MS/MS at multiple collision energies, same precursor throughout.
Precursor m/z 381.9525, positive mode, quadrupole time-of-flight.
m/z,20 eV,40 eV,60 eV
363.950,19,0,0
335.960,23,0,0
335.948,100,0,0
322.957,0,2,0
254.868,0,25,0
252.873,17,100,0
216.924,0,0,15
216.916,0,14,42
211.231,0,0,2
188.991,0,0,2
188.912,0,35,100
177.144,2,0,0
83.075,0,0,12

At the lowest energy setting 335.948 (C11H12BrClNO2S+) is the base peak; at the highest, 188.912 (C6H3BrCl+) is.
{"adduct": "[M+H]+", "fragments": "335.948 C11H12BrClNO2S+; 252.873 C6H3BrClO2S+; 188.912 C6H3BrCl+", "formula": "C12H13BrClNO4S", "smiles": "O=C(O)C1CCCN(S(=O)(=O)c2cc(Cl)ccc2Br)C1", "name": "1-(2-bromo-5-chlorobenzenesulfonyl)piperidine-3-carboxylic acid"}
